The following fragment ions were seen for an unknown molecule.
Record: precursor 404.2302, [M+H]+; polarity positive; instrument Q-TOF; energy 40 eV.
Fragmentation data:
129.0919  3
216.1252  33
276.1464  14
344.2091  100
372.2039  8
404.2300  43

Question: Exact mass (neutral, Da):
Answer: 403.2220
Question: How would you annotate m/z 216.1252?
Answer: C11H14N5+
Question: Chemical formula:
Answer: C20H29N5O4
Question: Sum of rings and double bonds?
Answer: 9
Question: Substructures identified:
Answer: ester, alcohol, methoxy, aniline nitrogen, piperidine, imidazole, pyrimidine
Question: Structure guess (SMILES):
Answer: COC(=O)C1(C)CCCN(c2ncnc3c2ncn3CC2(CO)CCOCC2)C1
